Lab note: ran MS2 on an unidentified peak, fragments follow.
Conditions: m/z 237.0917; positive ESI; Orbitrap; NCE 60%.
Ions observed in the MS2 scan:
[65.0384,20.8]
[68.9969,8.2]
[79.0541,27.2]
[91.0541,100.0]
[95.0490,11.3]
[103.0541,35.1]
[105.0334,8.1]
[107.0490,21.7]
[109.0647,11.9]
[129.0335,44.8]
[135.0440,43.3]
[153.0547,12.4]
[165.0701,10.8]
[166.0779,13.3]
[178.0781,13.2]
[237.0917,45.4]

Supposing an [M+H]+ ion, M works out to 237.0917 - 1.0073 = 236.0844 Da.
Formula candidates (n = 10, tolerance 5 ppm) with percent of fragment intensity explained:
C7H14FN4O2P +2.5 ppm, 95%
C16H12O2 +2.9 ppm, 97%
C6H10F2N6O2 +4.6 ppm, 97%
Candidate C16H12O2 preferred (+2.9 ppm, RDBE 11); candidates such as C6H10F2N6O2 achieve the same coverage only with more heteroatom kinds.
Product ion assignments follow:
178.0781 C14H10+, loss of C2H3O2
129.0335 C9H5O+, loss of C7H8O
103.0541 C8H7+, loss of C8H6O2
79.0541 C6H7+, loss of C10H6O2
Which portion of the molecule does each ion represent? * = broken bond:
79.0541 *c1ccccc1
Compound: 6-Methylflavone. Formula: C16H12O2. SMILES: Cc1ccc2oc(-c3ccccc3)cc(=O)c2c1.
Compound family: Flavones
